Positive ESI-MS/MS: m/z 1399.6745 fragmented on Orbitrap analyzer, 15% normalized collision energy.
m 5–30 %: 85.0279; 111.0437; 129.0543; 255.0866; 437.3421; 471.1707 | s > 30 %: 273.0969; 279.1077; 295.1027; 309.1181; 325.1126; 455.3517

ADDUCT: [M+H]+
FORMULA: C65H106O32
CLASS: Lipids and lipid-like molecules / Prenol lipids
NAME: Macranthoidin B
SMILES: CC1OC(OC2C(OC3CCC4(C)C(CCC5(C)C4CC=C4C6CC(C)(C)CCC6(C(=O)OC6OC(COC7OC(CO)C(O)C(O)C7O)C(O)C(O)C6O)CCC45C)C3(C)CO)OCC(O)C2O)C(O)C(OC2OC(CO)C(OC3OC(CO)C(O)C(O)C3O)C(O)C2O)C1O
